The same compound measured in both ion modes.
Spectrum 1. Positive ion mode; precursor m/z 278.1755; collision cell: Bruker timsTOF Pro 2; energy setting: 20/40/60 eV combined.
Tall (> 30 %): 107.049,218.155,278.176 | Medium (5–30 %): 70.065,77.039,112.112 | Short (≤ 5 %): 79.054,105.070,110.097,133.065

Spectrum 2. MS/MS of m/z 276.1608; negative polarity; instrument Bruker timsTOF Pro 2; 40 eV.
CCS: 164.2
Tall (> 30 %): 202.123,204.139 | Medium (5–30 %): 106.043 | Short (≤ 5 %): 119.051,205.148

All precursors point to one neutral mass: 277.1682 from 278.1755 as [M+H]+, 277.1681 from 276.1608 as [M-H]-.
{"formula": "C16H23NO3", "fragments": "from the [M+H]+ precursor, 218.155 C14H20NO+; 112.112 C7H14N+; 107.049 C7H7O+; 77.039 C6H5+; 70.065 C4H8N+", "smiles": "O=C(O)CCN1CCC(CCc2ccc(O)cc2)CC1"}
